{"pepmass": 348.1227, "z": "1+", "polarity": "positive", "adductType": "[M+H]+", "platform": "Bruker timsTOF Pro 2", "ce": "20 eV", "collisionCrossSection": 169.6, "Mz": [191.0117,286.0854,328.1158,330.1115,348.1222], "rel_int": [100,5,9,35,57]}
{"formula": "C16H17F4NO3", "smiles": "O=C(O)CC1CCCN(C(=O)c2ccc(F)cc2C(F)(F)F)CC1"}
